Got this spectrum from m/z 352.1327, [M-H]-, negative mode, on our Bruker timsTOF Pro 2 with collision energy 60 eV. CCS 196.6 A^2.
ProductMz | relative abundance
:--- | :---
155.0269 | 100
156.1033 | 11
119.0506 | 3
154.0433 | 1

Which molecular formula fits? C18H24ClNO4. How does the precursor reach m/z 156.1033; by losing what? C10H9ClO2. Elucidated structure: C1CCN(C(=O)COc2cc(C)c(Cl)c(C)c2)CC1CCC(=O)O.
